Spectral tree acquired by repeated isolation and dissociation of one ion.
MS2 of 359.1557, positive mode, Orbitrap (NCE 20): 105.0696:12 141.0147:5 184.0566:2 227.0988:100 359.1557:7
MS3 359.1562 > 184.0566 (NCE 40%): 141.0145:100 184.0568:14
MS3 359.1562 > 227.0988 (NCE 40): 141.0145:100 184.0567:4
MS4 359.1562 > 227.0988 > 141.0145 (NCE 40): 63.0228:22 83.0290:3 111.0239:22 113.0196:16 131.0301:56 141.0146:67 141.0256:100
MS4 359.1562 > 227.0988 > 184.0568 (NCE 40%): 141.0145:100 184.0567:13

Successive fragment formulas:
C20H21F2N2O2+ -(C11H13NO)-> C9H8F2NO+
C20H21F2N2O2+ -(C9H8O)-> C11H13F2N2O+ -(C4H10N2)-> C7H3F2O+
C20H21F2N2O2+ -(C9H8O)-> C11H13F2N2O+ -(C2H5N)-> C9H8F2NO+
{"adduct": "[M+H]+", "formula": "C20H20F2N2O2", "smiles": "Cc1ccc(CC(=O)N2CCN(C(=O)c3ccc(F)cc3F)CC2)cc1"}
